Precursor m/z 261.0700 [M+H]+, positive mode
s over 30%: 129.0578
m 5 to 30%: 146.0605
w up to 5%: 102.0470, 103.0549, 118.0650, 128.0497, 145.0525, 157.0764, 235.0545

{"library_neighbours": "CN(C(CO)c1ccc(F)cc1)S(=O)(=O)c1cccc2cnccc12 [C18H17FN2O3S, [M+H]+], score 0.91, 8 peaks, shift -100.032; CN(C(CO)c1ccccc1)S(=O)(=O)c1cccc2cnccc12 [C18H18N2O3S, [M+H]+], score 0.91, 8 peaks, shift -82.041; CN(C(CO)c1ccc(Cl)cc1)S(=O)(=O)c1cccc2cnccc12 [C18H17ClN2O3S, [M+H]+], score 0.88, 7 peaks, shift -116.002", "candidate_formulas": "C7H18Cl2N4S (-0.8 ppm), C5H14ClFN6OS (+1.9 ppm), C13H12N2O2S (+3.0 ppm), C10H11ClF2N4 (-5.0 ppm), C6H12F3N4O2P (-8.7 ppm); 37 CHNOPSFCl formulas within 10 ppm", "formula": "C13H12N2O2S", "fragments": "129.0578 C9H7N+, 128.0497 C9H6N+", "smiles": "C#CCN(C)S(=O)(=O)c1cccc2cnccc12", "instrument": "Bruker timsTOF Pro 2", "collision_energy": "40 eV", "ccs": "156.2"}
